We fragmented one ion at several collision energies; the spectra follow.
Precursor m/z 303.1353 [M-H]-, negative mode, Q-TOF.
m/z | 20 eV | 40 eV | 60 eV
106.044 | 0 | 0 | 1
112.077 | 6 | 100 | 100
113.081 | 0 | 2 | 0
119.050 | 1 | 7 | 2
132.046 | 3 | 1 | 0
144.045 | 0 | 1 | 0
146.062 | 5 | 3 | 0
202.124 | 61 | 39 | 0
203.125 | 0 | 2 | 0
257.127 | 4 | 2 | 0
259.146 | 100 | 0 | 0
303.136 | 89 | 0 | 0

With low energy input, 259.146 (C15H19N2O2-) is the prominent product ion; with high energy input, 112.077 (C6H10NO-) is.
Question: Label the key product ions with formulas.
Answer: 259.146 C15H19N2O2-, 202.124 C13H16NO-, 112.077 C6H10NO-
Question: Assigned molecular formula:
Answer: C16H20N2O4
Question: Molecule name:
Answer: 2-({4-[(cyclopentylformamido)methyl]phenyl}formamido)acetic acid
Question: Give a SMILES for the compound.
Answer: O=C(O)CNC(=O)c1ccc(CNC(=O)C2CCCC2)cc1
